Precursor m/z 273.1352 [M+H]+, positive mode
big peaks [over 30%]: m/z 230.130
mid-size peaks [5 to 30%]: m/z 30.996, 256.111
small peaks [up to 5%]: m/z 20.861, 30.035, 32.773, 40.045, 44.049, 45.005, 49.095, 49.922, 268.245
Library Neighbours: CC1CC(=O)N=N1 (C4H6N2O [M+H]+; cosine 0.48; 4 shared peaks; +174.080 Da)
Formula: C14H16N4O2
Precursor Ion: C14H17N4O2+
Fragments: 256.111 C14H14N3O2+; 230.130 C13H16N3O+
Smiles: CC(c1nc(-c2ccc(NC(N)=O)cc2)no1)C1CC1
Instrument: Bruker timsTOF Pro 2
Collision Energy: 20 eV
Ccs: 242.6
